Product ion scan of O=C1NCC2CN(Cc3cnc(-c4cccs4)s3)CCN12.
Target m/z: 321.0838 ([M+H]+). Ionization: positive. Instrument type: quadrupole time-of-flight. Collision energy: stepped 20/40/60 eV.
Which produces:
strong (>30%): 179.995 [C8H6NS2+]
medium (5-30%): 111.056 [C5H7N2O+] 154.098 [C7H12N3O+] 167.994 [C7H6NS2+]
weak (<5%): 110.007 [C5H4NS+] 125.072 [C6H9N2O+] 321.085 [C14H17N4OS2+]
